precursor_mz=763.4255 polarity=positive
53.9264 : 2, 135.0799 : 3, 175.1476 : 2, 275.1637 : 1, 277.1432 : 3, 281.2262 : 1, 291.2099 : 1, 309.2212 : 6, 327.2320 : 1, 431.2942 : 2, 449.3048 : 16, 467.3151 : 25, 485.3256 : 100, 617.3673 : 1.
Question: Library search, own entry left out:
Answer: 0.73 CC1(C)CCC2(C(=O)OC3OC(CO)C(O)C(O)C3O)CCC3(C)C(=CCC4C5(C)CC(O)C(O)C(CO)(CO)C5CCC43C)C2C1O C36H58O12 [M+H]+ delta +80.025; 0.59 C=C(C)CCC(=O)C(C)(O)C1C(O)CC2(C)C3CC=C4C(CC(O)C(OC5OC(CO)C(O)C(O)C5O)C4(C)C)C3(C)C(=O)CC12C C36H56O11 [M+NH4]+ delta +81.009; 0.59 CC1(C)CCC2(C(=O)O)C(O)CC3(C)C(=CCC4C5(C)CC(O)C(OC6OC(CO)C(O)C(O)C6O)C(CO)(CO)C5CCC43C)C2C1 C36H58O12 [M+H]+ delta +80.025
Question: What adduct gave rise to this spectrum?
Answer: [M+H]+
Question: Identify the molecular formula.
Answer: C41H62O13
Question: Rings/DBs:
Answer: 11
Question: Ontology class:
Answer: Steroids and steroid derivatives
Question: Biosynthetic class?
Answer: Terpenoids; Triterpenoids
Question: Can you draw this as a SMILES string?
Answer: CC(C)C1=CC(=O)C(C)(C2C(O)CC3(C)C4CC=C5C(CCC(OC6OCC(O)C(O)C6OC6OC(C)C(O)C(O)C6O)C5(C)C)C4(C)C(=O)CC23C)O1
Question: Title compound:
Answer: Picfeltarraenin IA
Question: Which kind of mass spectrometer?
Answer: Orbitrap ID-X
Question: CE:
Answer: NCE 20
